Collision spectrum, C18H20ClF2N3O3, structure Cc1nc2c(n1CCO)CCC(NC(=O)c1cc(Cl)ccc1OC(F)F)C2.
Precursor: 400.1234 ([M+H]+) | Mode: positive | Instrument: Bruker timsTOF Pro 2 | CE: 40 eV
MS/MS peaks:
mass = 94.065 | intensity = 4; mass = 120.081 | intensity = 6 | label = C8H10N+; mass = 135.092 | intensity = 6 | label = C8H11N2+; mass = 138.092 | intensity = 27; mass = 153.103 | intensity = 2; mass = 179.119 | intensity = 100; mass = 204.987 | intensity = 4 | label = C8H4ClF2O2+; mass = 400.124 | intensity = 25 | label = C18H21ClF2N3O3+
Ion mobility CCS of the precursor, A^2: 189.3
